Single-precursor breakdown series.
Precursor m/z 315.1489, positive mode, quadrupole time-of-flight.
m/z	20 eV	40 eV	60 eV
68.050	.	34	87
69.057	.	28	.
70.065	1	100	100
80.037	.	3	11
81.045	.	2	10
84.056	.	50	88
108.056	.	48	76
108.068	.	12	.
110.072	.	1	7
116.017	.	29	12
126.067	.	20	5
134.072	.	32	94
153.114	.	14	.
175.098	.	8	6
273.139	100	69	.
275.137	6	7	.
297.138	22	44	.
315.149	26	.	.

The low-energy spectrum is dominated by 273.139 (C11H21N4O2S+), the high-energy spectrum by 70.065 (C4H8N+).
How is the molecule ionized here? [M+H]+
Assign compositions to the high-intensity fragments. 297.138 C13H21N4O2S+; 273.139 C11H21N4O2S+; 153.114 C7H13N4+; 134.072 C7H8N3+; 126.067 C5H8N3O+; 116.017 C4H6NOS+; 108.068 C6H8N2+; 108.056 C5H6N3+
What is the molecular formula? C13H22N4O3S
What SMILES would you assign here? c1(NC(C)=O)ccn(C2CCN(S(=O)(=O)CCCC)C2)n1
